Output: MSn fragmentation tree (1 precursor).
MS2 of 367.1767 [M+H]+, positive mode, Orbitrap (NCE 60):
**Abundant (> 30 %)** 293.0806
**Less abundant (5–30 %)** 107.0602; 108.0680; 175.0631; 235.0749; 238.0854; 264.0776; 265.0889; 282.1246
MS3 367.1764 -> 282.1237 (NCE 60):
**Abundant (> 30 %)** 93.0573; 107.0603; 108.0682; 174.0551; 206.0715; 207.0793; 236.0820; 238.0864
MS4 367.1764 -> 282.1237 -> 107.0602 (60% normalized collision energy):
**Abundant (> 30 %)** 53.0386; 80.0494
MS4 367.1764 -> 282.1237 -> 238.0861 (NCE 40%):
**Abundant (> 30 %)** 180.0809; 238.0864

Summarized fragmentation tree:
C20H23N4O3+ -(C4H7NO)-> C16H16N3O2+ -(C10H9NO2)-> C6H7N2+
C20H23N4O3+ -(C4H7NO)-> C16H16N3O2+ -(CH4N2)-> C15H12NO2+
Formula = C20H22N4O3
Class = Organoheterocyclic compounds > Diazanaphthalenes > Benzodiazines
Smiles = CCCNC(=O)N1N=C(c2ccc(N)cc2)c2cc3c(cc2C1C)OCO3
